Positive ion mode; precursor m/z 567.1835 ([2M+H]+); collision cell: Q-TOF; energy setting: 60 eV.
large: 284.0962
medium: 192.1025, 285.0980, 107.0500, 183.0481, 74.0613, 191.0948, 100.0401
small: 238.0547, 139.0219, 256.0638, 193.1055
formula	C13H17NO4S
fragments	284.0962 C13H18NO4S+; 192.1025 C11H14NO2+; 183.0481 C9H11O2S+; 100.0401 C4H6NO2+; 74.0613 C3H8NO+
rdbe	6
smiles	CCS(=O)(=O)c1ccc(CC(=O)N2CC(O)C2)cc1
